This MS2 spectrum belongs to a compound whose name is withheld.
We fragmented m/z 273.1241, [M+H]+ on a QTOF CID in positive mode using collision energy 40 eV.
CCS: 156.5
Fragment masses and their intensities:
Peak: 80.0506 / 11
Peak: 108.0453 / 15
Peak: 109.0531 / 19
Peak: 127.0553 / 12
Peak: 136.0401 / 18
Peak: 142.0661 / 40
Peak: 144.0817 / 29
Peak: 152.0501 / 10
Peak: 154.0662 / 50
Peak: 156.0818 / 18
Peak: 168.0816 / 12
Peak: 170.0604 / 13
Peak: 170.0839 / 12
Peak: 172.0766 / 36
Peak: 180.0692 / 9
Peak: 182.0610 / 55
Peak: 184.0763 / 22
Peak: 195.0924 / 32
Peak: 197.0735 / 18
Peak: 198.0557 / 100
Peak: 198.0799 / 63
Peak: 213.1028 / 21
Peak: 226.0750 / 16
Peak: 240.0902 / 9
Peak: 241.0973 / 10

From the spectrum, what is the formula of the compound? C15H16N2O3
Putative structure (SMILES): COCc1cccc(NC(=O)c2ccn(C)c(=O)c2)c1
